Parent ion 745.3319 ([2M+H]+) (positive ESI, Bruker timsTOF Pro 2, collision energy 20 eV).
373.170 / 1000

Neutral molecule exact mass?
372.1620
Empirical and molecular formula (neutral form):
C19H24N4O2S
